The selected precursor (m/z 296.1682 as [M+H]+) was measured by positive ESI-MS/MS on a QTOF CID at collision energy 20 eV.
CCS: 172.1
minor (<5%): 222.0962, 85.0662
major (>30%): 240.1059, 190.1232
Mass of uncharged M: 295.1606
Write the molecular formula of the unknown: C16H25NO2S
Structural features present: amide; benzene ring
Library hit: 3-methyl-N-{3-[(2-methylpropane-2-sulfinyl)methyl]phenyl}butanamide
Can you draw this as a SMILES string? CC(C)CC(=O)Nc1cccc(CS(=O)C(C)(C)C)c1
